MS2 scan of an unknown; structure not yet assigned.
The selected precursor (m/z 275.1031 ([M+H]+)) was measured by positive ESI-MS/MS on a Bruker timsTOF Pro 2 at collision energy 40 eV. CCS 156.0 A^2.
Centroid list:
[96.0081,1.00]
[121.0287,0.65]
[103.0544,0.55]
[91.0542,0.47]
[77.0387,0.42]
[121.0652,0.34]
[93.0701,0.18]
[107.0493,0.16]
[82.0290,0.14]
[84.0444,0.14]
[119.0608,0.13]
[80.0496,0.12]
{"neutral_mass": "274.0954", "precursor_ion": "C14H15N2O4+", "fragments": "121.0287 C7H5O2+, 103.0544 C8H7+, 96.0081 C4H2NO2+, 91.0542 C7H7+, 77.0387 C6H5+", "diagnostic_ions": "77.0387 = phenyl", "formula": "C14H14N2O4", "rdbe": "9", "smiles": "CN(CC1COc2ccccc2O1)C(=O)c1ccon1"}
